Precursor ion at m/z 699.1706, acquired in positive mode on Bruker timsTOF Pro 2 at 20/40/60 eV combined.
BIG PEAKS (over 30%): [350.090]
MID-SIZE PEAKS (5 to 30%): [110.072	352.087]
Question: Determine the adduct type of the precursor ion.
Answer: [2M+H]+
Question: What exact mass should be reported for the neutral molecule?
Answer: 349.0820
Question: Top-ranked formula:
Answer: C12H14F3N5O2S
Question: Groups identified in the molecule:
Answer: sulfonamide; pyridine; trifluoromethyl
Question: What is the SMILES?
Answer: Cc1nnc(CN(C)S(=O)(=O)c2ccc(C(F)(F)F)nc2)n1C
